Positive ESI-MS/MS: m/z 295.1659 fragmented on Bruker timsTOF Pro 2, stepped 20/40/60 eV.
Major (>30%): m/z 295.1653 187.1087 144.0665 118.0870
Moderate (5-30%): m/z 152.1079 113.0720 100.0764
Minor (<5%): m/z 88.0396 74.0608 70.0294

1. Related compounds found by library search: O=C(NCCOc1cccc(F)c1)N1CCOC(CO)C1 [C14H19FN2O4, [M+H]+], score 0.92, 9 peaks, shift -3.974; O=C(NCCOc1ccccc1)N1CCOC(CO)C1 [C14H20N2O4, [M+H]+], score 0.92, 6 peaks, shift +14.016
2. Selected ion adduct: [M+H]+
3. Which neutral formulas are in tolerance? C8H19F5N6 (-1.7 ppm), C15H22N2O4 (+2.3 ppm), C13H27O5P (-3.4 ppm); 21 CHNOPSFCl formulas within 10 ppm
4. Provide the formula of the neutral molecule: C15H22N2O4
5. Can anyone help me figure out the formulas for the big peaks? 187.1087 C8H15N2O3+, 152.1079 C9H14NO+, 144.0665 C6H10NO3+, 118.0870 C5H12NO2+, 100.0764 C5H10NO+
6. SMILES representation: Cc1ccc(OCCNC(=O)N2CCOC(CO)C2)cc1
